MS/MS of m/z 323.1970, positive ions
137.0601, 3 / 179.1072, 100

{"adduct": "[M+H]+", "candidate_formulas": "C17H26N2O4 (+1.4 ppm), C10H23F5N6 (-2.2 ppm), C18H27FN2S (+5.7 ppm), C15H23FN6O (-6.3 ppm), C17H27ClN4 (-8.4 ppm); 24 CHNOPSFCl formulas within 10 ppm", "formula": "C17H26N2O4", "name": "(2R,3S)-4-[(4-methoxy-3-propoxyphenyl)methyl]-2-methylmorpholine-3-carboxamide", "smiles": "CCCOc1cc(CN2CCOC(C)C2C(N)=O)ccc1OC", "instrument": "Bruker timsTOF Pro 2", "collision_energy": "20 eV", "ccs": "181.7"}
